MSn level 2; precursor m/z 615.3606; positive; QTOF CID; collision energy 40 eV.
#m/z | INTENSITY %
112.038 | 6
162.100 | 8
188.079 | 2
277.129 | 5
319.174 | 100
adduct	[2M+Na]+
formula	C14H24N4O3
precursor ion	C28H48N8NaO6+
fragments	319.174 C14H24N4NaO3+, 162.100 C7H13N3Na+, 112.038 C3H7NNaO2+
smiles	Cc1cc(NC(=O)NCCC(=O)OC(C)C)nn1C(C)C
name	propan-2-yl 3-({[5-methyl-1-(propan-2-yl)-1H-pyrazol-3-yl]carbamoyl}amino)propanoate
